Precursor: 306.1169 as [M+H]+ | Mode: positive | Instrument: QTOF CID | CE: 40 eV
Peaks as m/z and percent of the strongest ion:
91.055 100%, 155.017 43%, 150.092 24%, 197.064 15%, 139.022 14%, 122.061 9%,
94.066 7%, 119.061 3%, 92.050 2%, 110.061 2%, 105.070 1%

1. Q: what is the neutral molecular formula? C16H19NO3S
2. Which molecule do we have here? 4-methyl-1-[3-(4-methylbenzenesulfonyl)propyl]-1,2-dihydropyridin-2-one
3. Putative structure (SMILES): Cc1ccc(S(=O)(=O)CCCn2ccc(C)cc2=O)cc1
